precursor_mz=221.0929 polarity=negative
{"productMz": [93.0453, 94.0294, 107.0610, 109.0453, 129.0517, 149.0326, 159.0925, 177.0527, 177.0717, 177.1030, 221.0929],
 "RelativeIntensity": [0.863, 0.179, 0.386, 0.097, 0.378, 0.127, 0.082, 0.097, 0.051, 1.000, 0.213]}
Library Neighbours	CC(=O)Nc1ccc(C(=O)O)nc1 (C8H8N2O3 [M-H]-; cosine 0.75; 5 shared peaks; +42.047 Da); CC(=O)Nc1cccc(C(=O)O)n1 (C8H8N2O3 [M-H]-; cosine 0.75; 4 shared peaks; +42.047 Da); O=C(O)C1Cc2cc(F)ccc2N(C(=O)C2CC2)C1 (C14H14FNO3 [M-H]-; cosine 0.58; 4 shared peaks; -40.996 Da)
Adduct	[M-H]-
Formula	C11H14N2O3
Precursor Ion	C11H13N2O3-
Fragments	177.1030 C10H13N2O-, 159.0925 C10H11N2-, 107.0610 C6H7N2-, 94.0294 C5H4NO-, 93.0453 C5H5N2-
Groups	carboxylic acid; alcohol; pyridine; pyrrolidine
Smiles	C1(CO)CCCN1c1cc(C(=O)O)ccn1
Instrument	Orbitrap ID-X
Collision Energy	30% (normalized)
